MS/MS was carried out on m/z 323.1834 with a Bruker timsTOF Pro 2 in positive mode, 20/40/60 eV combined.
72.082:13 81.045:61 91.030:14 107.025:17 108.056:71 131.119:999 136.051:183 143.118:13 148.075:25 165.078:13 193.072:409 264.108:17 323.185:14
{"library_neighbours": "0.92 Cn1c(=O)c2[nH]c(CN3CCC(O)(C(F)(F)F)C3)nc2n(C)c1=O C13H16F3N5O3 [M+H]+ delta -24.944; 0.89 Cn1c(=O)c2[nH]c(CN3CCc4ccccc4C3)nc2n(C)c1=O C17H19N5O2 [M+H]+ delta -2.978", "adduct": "[M+H]+", "candidate_formulas": "C11H23FN6O4 (-1.1 ppm), C14H22N6O3 (+2.4 ppm), C12H27N4O4P (-2.7 ppm), C13H27ClN4O3 (-3.2 ppm), C16H28F2O2S (-5.2 ppm); 27 CHNOPSFCl formulas within 10 ppm", "formula": "C14H22N6O3", "precursor_ion": "C14H23N6O3+", "fragments": "193.072 C8H9N4O2+; 131.119 C6H15N2O+; 81.045 C4H5N2+", "smiles": "CC(C)NC(=O)CN(C)Cc1nc2c(=O)n(C)c(=O)n(C)c2[nH]1"}
